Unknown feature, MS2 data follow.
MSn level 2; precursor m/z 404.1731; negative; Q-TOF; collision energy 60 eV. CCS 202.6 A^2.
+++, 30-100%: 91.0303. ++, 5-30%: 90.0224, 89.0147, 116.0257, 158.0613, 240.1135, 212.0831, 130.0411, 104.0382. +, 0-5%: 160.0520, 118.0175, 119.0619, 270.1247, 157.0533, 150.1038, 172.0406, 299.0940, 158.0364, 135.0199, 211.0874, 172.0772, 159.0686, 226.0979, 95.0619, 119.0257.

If [M-H]- is correct, the neutral compound is 404.1731 + 1.0073 = 405.1804 Da.
The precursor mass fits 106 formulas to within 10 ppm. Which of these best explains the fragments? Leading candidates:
C22H23N5O3 +0.7 ppm, 100%
C17H24ClN9O +2.8 ppm, 100%
C16H24N9O2P +3.3 ppm, 100%
C20H28N3O4P -3.4 ppm, 100%
C21H28ClN3O3 -3.8 ppm, 100%
Rather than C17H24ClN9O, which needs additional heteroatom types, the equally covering C22H23N5O3 is selected (+0.7 ppm, RDBE 14).
Main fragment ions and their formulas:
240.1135 C14H14N3O-, loss of C8H8N2O2
116.0257 C6H2N3-, loss of C16H20N2O3
91.0303 C5H3N2-, loss of C17H19N3O3
90.0224 C5H2N2-, loss of C17H20N3O3
89.0147 C5HN2-, loss of C17H21N3O3
Annotation: COc1cccc(-n2nc(C)c(C3COCCN3C(=O)c3ccc(C#N)[nH]3)c2C)c1, C22H23N5O3
